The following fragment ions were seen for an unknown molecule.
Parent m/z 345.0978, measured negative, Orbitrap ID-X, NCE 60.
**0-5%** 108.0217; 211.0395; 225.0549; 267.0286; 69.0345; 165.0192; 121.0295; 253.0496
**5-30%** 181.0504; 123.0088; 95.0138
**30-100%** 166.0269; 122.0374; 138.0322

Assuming [M-H]-, subtracting the adduct gives 345.0978 + 1.0073 = 346.1051 Da for the neutral.
My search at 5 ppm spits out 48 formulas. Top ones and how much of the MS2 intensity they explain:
C16H20F2O4S +0.1 ppm, 99%
C18H18O7 -0.5 ppm, 99%
C12H19N4O6P +2.5 ppm, 100%
Tied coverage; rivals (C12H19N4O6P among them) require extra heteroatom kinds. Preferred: C18H18O7, -0.5 ppm, RDBE 10.
Peak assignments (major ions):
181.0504 C9H9O4-, loss of C9H8O3
166.0269 C8H6O4-, loss of C10H11O3
138.0322 C7H6O3-, loss of C11H11O4
122.0374 C7H6O2-, loss of C11H11O5
Structural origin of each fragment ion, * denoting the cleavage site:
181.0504 *c1c(OC)cc(O)cc1C(=O)OC
The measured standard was Monomethylsulochrin (C18H18O7), SMILES COC(=O)c1cc(O)cc(OC)c1C(=O)c1c(O)cc(C)cc1OC.
